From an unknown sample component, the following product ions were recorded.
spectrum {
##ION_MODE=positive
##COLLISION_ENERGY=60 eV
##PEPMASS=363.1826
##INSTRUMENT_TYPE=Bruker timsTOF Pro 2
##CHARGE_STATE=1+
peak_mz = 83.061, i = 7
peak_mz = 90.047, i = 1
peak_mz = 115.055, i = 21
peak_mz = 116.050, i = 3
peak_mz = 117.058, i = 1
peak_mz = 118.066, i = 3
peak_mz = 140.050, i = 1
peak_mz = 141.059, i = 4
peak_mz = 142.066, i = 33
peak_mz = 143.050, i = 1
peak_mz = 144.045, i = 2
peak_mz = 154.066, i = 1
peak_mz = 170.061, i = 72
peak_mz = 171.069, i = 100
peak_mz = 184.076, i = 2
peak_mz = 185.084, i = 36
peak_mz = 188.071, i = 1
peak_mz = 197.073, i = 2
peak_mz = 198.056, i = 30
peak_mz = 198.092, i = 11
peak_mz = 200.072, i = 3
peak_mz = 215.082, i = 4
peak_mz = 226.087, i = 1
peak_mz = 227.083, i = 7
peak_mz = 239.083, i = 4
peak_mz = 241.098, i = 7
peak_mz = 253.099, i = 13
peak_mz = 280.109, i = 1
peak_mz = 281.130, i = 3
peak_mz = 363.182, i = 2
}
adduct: [M+H]+
formula: C21H22N4O2
smiles: Cn1nccc1C1CCCCN1C(=O)c1cccc(Oc2ccncc2)c1
name: 4-{3-[2-(1-methyl-1H-pyrazol-5-yl)piperidine-1-carbonyl]phenoxy}pyridine
